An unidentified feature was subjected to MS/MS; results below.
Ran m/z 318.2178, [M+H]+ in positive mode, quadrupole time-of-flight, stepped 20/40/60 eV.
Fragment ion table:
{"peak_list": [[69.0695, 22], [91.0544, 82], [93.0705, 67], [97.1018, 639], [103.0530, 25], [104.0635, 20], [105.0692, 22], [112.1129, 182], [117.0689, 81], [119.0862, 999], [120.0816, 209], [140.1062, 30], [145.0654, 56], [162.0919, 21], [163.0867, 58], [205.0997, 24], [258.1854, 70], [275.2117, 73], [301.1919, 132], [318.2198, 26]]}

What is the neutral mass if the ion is [M+H]+? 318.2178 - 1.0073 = 317.2105 Da.
Exam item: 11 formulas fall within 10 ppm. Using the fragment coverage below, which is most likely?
C18H27N3O2 +0.6 ppm, 99%
C11H27N9S -1.5 ppm, 86%
C11H24FN9O +5.5 ppm, 91%
C14H23N9 +9.1 ppm, 93%
A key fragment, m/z 275.2117, matches C17H27N2O+ derived from C18H27N3O2 and has no counterpart in C14H23N9.
Looks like C18H27N3O2 is the answer: fragments fit, +0.6 ppm, RDBE 7.
Taking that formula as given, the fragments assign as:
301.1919 C18H25N2O2+, loss of ammonia (H3N)
275.2117 C17H27N2O+, loss of isocyanic acid (CHNO)
258.1854 C17H24NO+, loss of CH4N2O
120.0816 C8H10N+, loss of C10H18N2O2
119.0862 C9H11+, loss of C9H17N3O2
117.0689 C9H9+, loss of C9H19N3O2
112.1129 C7H14N+, loss of C11H14N2O2
97.1018 C7H13+, loss of C11H15N3O2
91.0544 C7H7+, loss of C11H21N3O2; benzyl/tropylium
Product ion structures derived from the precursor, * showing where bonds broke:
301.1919 *C(=O)NC(CC(=O)NC1CCCCCC1)c1cccc(C)c1
275.2117 *NC(CC(=O)NC1CCCCCC1)c1cccc(C)c1
258.1854 *C(CC(=O)NC1CCCCCC1)c1cccc(C)c1
120.0816 *NC(*)c1cccc(C)c1
Structure: Cc1cccc(C(CC(=O)NC2CCCCCC2)NC(N)=O)c1 (C18H27N3O2).
